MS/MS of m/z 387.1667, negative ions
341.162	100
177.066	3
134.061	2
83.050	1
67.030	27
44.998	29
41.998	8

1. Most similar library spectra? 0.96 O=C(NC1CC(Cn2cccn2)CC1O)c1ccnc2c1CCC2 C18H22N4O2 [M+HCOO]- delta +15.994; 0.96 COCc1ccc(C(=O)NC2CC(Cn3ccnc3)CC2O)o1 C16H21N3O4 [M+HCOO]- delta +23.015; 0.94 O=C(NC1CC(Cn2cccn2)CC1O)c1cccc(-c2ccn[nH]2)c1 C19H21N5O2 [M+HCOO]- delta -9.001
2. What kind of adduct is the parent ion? [M+HCOO]-
3. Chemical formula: C18H22N4O3
4. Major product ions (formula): 341.162 C18H21N4O3-; 67.030 C3H3N2-; 41.998 CNO-
5. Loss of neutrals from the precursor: CH2O2 (formic acid from the adduct) to 341.162
6. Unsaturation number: 10
7. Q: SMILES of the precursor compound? c1c(C(=O)NC2CC(Cn3cccn3)CC2O)cnc2c1CCCO2
8. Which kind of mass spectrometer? Orbitrap ID-X
9. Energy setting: NCE 15/20/60 merged
